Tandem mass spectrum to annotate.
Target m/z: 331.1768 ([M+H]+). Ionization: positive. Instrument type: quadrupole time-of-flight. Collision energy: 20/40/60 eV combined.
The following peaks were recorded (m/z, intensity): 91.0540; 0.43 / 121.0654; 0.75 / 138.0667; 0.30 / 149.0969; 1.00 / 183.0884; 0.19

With [M+H]+ as the ion type, we get M = 331.1768 - 1.0073 = 330.1695.
Formula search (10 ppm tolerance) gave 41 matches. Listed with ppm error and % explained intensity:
C17H22N4O3 +1.0 ppm, 100%
C17H30O2S2 +2.4 ppm, 100%
C16H26O7 +5.1 ppm, 100%
C13H18N10O +9.1 ppm, 100%
Coverage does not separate C17H22N4O3 from C16H26O7; the formula is C17H22N4O3 (+1.0 ppm, RDBE 9).
Subformula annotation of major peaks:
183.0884 C7H11N4O2+, loss of C10H12O
149.0969 C10H13O+, loss of C7H10N4O2
138.0667 C6H8N3O+, loss of C11H15NO2
91.0540 C7H7+, loss of C10H16N4O3
Substructure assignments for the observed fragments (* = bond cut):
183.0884 *NC(=O)C(=O)Nc1cc(C)n(C)n1
149.0969 *C(C)(C)c1ccccc1OC
138.0667 *C(=O)Nc1cc(C)n(C)n1
These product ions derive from N(C(=O)C(=O)Nc1cc(C)n(C)n1)C(C)(C)c1ccccc1OC, molecular formula C17H22N4O3.
